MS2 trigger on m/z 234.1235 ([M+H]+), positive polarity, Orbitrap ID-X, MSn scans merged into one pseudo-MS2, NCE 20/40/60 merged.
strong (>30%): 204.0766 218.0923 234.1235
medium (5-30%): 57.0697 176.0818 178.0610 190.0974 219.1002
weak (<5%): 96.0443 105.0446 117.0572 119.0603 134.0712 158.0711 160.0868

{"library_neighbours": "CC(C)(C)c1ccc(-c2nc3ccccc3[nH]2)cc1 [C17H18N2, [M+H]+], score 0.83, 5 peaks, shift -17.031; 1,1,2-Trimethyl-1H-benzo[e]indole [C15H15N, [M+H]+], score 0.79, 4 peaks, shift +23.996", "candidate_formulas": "C12H15N3O2 (-0.9 ppm), C7H16ClN7 (+2.8 ppm), C7H15F4N3O (+4.7 ppm)", "formula": "C12H15N3O2", "fragments": "218.0923 C11H12N3O2+; 204.0766 C10H10N3O2+; 178.0610 C8H8N3O2+; 176.0818 C9H10N3O+; 57.0697 C4H9+", "groups": "carboxylic acid; pyridine; pyrazole", "smiles": "Cn1nc(C(C)(C)C)c2cc(C(=O)O)cnc21"}
